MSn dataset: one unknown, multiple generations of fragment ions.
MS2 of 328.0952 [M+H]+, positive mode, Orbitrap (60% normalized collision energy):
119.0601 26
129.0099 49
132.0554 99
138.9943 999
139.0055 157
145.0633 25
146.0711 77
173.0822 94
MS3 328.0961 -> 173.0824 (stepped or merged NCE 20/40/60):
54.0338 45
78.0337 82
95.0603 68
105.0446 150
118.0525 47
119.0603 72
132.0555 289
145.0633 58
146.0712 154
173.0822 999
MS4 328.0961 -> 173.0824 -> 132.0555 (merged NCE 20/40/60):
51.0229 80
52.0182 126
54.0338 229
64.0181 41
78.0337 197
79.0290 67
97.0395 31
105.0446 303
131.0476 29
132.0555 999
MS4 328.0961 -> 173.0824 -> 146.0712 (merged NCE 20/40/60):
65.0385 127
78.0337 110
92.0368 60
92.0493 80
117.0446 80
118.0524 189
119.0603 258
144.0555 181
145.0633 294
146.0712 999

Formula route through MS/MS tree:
C16H15ClN5O+ -(C7H6ClNO)-> C9H9N4+ -(C2H3N)-> C7H6N3+
C16H15ClN5O+ -(C7H6ClNO)-> C9H9N4+ -(CHN)-> C8H8N3+
1. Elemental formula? C16H14ClN5O
2. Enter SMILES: Cn1cc(-c2nccnc2CNC(=O)c2ccccc2Cl)cn1
